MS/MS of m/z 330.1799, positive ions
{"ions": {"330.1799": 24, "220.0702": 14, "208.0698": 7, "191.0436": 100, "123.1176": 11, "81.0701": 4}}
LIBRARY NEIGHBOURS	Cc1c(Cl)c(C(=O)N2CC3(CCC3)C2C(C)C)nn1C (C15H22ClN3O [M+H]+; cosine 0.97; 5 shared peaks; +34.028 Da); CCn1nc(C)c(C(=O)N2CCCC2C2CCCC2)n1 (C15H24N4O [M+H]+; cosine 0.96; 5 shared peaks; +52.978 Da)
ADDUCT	[M+H]+
CANDIDATE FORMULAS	C14H27F3NO2P (-1.6 ppm), C12H28ClN3O5 (+2.7 ppm), C16H22F3N3O (+3.4 ppm), C12H29Cl2N5O (-7.0 ppm); 33 CHNOPSFCl formulas within 10 ppm
FORMULA	C16H22F3N3O
FRAGMENTS	220.0702 C8H9F3N3O+, 208.0698 C7H9F3N3O+, 191.0436 C7H6F3N2O+, 123.1176 C9H15+, 81.0701 C6H9+
RDBE	6
SMILES	Cc1nn(CC(F)(F)F)cc1C(=O)N1CC2(CCC2)C1C(C)C
INSTRUMENT	Bruker timsTOF Pro 2
COLLISION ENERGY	20 eV
CCS	176.0
